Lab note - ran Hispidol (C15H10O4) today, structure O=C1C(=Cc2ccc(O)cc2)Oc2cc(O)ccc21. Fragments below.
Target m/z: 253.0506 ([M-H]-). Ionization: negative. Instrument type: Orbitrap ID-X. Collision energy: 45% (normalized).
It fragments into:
mz <- c(91.0189, 93.0345, 117.0346, 133.0295, 135.0088, 153.0194, 180.0579, 196.0527, 197.0605, 208.0527, 209.0606, 223.0396, 224.0475, 225.0553, 252.0421, 253.0499)
intensity <- c(31, 7, 55, 26, 39, 17, 11, 7, 10, 15, 9, 8, 24, 9, 7, 100)
